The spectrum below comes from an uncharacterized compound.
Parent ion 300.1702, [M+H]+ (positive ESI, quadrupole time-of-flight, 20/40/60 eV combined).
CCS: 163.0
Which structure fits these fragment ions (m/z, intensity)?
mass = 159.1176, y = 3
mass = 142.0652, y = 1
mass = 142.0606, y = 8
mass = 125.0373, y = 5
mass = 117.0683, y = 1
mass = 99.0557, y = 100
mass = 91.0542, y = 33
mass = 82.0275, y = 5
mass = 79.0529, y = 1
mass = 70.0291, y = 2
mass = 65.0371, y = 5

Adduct [M+H]+ -> M = 300.1702 - 1.0073 = 299.1629 Da
Even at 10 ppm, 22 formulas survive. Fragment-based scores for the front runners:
C12H22ClN7 +1.3 ppm, 96%
C17H21N3O2 -1.5 ppm, 100%
C10H18FN9O +3.6 ppm, 96%
C14H22FN3O3 -5.3 ppm, 96%
C17H21N3O2 explains the most fragment signal, so it is taken as the formula (-1.5 ppm, 9 rings plus double bonds).
The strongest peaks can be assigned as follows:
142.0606 C5H8N3O2+, loss of C12H14
99.0557 C4H7N2O+, loss of C13H15NO
91.0542 C7H7+, loss of C10H15N3O2; benzyl/tropylium
82.0275 C4H4NO+, loss of C13H18N2O
65.0371 C5H5+, loss of C12H17N3O2
Fragment-to-structure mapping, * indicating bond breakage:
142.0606 *NC(=O)NCc1ccon1
99.0557 *NCc1ccon1
91.0542 *Cc1ccccc1
82.0275 *Cc1ccon1
Our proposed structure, O=C(NCc1ccon1)NC1(Cc2ccccc2)CCCC1, matches the formula C17H21N3O2.
